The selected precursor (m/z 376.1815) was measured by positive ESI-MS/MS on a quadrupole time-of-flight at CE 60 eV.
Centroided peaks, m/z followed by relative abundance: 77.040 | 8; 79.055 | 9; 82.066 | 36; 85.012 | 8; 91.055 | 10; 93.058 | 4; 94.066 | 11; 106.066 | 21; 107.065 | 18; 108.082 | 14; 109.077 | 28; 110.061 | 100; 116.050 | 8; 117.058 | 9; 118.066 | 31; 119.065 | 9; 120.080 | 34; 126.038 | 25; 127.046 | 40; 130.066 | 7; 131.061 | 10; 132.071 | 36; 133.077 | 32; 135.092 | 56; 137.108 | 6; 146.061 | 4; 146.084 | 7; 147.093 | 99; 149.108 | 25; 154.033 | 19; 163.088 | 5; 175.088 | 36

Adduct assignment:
[M+H]+
Proposed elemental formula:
C18H25N5O2S
Q: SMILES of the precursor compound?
Cc1nc(C)c(CC(=O)NCC2CC(=O)N(C)C2c2cnn(C)c2C)s1
